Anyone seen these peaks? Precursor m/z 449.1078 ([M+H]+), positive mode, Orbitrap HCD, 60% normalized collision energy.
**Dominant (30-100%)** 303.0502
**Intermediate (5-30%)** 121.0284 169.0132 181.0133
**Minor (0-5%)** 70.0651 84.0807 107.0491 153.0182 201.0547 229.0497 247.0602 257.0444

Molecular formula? C21H20O11
Enter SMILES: CC1OC(Oc2cc(O)c3c(=O)c(O)c(-c4ccc(O)cc4)oc3c2O)C(O)C(O)C1O
Known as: Rhodionin
It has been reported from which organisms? Rhodiola rosea, Rhodiola crenulata, Rhodiola sachalinensis
